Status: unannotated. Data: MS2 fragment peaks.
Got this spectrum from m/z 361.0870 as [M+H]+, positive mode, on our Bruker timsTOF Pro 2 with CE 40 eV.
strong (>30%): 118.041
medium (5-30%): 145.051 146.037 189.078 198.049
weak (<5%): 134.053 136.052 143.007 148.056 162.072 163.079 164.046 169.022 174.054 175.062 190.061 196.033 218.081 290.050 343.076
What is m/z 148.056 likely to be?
C9H7FN+
Proposed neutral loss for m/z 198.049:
C7H5N3O2
Composition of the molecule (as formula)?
C17H14ClFN4O2
double_bond_equivalents:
12
2D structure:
O=C(c1ccc2nc[nH]c2n1)N1CCOC(c2ccc(F)cc2Cl)C1
